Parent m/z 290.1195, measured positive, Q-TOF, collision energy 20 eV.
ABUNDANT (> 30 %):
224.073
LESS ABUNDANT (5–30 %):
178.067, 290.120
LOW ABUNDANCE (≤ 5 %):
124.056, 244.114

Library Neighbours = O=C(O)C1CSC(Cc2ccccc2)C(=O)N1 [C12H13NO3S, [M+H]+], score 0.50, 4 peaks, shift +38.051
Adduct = [M+H]+
Neutral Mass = 289.1114
Formula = C16H16FNO3
Rdbe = 9
Smiles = O=C(O)Cc1ccc(NC(=O)C2CC3C=CC2C3)cc1F
